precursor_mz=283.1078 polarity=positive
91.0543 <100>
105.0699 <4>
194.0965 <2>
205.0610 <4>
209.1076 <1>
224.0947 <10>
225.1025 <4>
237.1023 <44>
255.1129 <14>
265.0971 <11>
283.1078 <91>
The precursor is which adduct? [M+H]+
So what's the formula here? C16H14N2O3
Note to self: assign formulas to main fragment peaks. 255.1129 C15H15N2O2+; 237.1023 C15H13N2O+; 91.0543 C7H7+
Losses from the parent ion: CO (carbon monoxide) to 255.1129; CH2O2 (formic acid (or H2O + CO)) to 237.1023
Substructures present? carboxylic acid, benzene ring, pyrazole
What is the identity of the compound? bendazac
Tentative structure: O=C(O)COc1nn(Cc2ccccc2)c2ccccc12
Instrument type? Orbitrap ID-X
Which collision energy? 20% (normalized)
